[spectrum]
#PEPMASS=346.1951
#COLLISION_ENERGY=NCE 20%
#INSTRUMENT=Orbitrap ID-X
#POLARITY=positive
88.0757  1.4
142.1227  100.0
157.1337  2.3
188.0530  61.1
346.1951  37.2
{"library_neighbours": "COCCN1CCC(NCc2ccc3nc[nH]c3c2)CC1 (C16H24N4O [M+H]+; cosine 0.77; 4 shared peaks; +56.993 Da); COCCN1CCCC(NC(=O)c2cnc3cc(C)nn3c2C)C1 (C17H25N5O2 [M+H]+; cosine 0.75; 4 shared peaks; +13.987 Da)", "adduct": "[M+H]+", "neutral_mass": "345.1875", "candidate_formulas": "C19H27N3OS (+1.0 ppm), C10H28ClN7O4 (-3.8 ppm), C16H25F2N3O3 (+4.1 ppm), C24H24FN (-4.2 ppm); 20 CHNOPSFCl formulas within 5 ppm", "formula": "C19H27N3OS", "fragments": "188.0530 C11H10NS+, 142.1227 C8H16NO+", "smiles": "COCCN1CCC(NCc2ccc(-c3scnc3C)cc2)CC1", "name": "1-(2-methoxyethyl)-N-{[4-(4-methyl-1,3-thiazol-5-yl)phenyl]methyl}piperidin-4-amine"}
